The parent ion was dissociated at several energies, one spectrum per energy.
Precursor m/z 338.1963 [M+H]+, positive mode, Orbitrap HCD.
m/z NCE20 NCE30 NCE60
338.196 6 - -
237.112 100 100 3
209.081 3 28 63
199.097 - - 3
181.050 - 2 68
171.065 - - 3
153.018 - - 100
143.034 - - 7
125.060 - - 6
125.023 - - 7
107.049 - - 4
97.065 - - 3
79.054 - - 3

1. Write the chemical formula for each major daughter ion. 237.112 C13H17O4+, 209.081 C11H13O4+
2. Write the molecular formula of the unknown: C18H27NO5
3. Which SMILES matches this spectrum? c1c(C(=O)NCC2CCCO2)cc(OCC)c(OCC)c1OCC
4. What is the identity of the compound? 3,4,5-triethoxy-N-(tetrahydro-2-furanylmethyl)benzamide
